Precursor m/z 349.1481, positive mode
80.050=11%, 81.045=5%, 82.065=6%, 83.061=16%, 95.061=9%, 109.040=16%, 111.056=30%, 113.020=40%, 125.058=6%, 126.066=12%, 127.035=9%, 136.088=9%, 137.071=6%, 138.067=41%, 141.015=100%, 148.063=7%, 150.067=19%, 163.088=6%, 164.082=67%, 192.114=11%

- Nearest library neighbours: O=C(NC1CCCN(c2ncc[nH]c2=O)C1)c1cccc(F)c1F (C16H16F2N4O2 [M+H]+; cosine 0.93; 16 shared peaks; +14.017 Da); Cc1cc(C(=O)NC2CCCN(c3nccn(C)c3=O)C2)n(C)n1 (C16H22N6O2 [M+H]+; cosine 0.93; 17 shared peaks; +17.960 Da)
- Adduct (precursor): [M+H]+
- Candidate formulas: C14H27F3O2S2 (+1.1 ppm), C17H18F2N4O2 (+3.0 ppm), C16H22F2O6 (+6.8 ppm); 71 CHNOPSFCl formulas within 10 ppm
- Candidate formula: C17H18F2N4O2
- Determine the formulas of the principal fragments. 141.015 C7H3F2O+; 138.067 C6H8N3O+; 113.020 C6H3F2+
- Rings/DBs: 10
- Which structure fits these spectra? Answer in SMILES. Cn1ccnc(N2CCCC(NC(=O)c3cccc(F)c3F)C2)c1=O
- Chemical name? 2,3-difluoro-N-[1-(4-methyl-3-oxo-3,4-dihydropyrazin-2-yl)piperidin-3-yl]benzamide
- Instrument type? Bruker timsTOF Pro 2
- Collision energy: 60 eV
- Collision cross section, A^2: 176.7
